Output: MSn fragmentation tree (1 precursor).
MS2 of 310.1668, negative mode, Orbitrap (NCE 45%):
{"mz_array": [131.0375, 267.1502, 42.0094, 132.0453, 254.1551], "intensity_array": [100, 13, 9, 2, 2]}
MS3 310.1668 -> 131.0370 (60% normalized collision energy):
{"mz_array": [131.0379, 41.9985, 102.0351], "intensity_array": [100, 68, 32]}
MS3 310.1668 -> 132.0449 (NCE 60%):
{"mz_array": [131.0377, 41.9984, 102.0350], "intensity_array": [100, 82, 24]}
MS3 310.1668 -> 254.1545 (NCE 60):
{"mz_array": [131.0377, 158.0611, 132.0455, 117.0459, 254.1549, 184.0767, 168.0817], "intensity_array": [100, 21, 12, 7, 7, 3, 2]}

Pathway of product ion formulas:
C17H20N5O- -(C9H14N4)-> C8H6NO-
Adduct	[M-H]-
Formula	C17H21N5O
Smiles	O=C(Nc1ccccc1-c1nn[nH]n1)C1CCC(C2CC2)CC1
